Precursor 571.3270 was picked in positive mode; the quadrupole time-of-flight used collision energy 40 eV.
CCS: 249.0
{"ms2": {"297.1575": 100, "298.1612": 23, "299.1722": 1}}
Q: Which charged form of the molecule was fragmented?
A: [2M+Na]+
Q: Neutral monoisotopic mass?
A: 274.1681
Q: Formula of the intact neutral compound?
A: C16H22N2O2
Q: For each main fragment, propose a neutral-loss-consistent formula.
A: 297.1575 C16H22N2NaO2+
